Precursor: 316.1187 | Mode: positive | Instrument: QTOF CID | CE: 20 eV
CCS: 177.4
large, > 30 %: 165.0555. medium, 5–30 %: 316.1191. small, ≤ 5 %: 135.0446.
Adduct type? [M+H]+. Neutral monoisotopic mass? 315.1107. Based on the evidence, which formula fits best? C17H17NO5. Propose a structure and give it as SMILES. COc1cccc(C(=O)NCc2ccc(C(=O)O)cc2)c1OC.
